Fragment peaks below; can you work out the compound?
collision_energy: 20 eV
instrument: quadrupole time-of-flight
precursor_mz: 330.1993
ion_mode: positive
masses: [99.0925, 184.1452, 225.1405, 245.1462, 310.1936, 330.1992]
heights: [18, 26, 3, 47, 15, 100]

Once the [M+H]+ adduct is accounted for, M = 330.1993 - 1.0073 = 329.1920 Da.
Accurate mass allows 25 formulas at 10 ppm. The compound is C16H25F2N3O2 (+1.6 ppm, 5 rings plus double bonds).
Given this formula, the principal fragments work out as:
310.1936 C16H25FN3O2+, loss of hydrogen fluoride (FH)
245.1462 C12H19F2N2O+, loss of C4H7NO
184.1452 C9H18N3O+, loss of C7H8F2O
99.0925 C5H11N2+, loss of C11H15F2NO2
Verdict: N-cyclopropyl-2-[4-(3,3-difluorocyclohexanecarbonyl)piperazin-1-yl]acetamide, formula C16H25F2N3O2, SMILES O=C(CN1CCN(C(=O)C2CCCC(F)(F)C2)CC1)NC1CC1.
